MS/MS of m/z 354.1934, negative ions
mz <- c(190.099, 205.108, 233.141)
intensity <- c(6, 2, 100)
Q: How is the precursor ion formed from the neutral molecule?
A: [M-H]-
Q: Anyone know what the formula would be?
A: C19H25N5O2
Q: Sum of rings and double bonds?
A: 10
Q: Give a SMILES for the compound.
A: n1c(C2CCN(C(=O)c3[nH]c(C)cc3C)C2)cc(O)nc1N1CCCC1
Q: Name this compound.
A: 6-[1-(3,5-dimethyl-1H-pyrrole-2-carbonyl)pyrrolidin-3-yl]-2-(pyrrolidin-1-yl)pyrimidin-4-ol
Q: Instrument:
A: Bruker timsTOF Pro 2
Q: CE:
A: 40 eV
Q: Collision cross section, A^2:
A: 188.7
